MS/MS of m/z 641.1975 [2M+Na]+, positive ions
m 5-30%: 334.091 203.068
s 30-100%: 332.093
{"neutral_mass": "309.1035", "formula": "C15H19NO4S", "fragments": "332.093 C15H19NNaO4S+", "smiles": "COc1cc(CC(=O)NC2(C(=O)O)CCSC2)ccc1C", "instrument": "Bruker timsTOF Pro 2", "collision_energy": "40 eV", "ccs": "237.0"}
